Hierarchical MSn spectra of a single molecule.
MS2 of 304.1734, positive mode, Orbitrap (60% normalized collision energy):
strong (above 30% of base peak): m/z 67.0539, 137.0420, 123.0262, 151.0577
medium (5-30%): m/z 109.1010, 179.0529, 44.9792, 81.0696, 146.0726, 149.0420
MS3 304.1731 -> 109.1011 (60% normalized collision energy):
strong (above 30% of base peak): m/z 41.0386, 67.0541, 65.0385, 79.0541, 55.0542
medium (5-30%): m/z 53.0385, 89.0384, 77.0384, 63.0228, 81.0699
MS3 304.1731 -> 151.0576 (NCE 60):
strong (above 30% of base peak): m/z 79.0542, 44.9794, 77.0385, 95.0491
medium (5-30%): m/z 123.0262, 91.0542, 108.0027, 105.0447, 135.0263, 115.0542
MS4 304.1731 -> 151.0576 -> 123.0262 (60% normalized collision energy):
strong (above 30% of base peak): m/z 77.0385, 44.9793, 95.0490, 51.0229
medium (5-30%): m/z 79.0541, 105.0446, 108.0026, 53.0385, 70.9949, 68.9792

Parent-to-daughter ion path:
C18H26NOS+ -(C10H13NOS)-> C8H13+
C18H26NOS+ -(C9H15NO)-> C9H11S+ -(C2H4)-> C7H7S+
1. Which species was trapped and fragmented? [M+H]+
2. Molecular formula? C18H25NOS
3. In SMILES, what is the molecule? c1(C)ccc(SCCC(=O)NCCC2=CCCCC2)cc1
